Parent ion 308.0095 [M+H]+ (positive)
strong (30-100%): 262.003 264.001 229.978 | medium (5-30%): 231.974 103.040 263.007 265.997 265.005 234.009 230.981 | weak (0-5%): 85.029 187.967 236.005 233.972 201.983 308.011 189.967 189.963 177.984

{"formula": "C11H11Cl2NO5", "precursor_ion": "C11H12Cl2NO5+", "fragments": "262.003 C10H10Cl2NO3+; 234.009 C9H10Cl2NO2+; 229.978 C9H6Cl2NO2+; 187.967 C7H4Cl2NO+; 103.040 C4H7O3+; 85.029 C4H5O2+", "smiles": "COC(C)(C(=O)O)C(=O)Nc1cc(Cl)c(O)c(Cl)c1", "instrument": "Bruker timsTOF Pro 2", "collision_energy": "20 eV", "ccs": "167.8"}
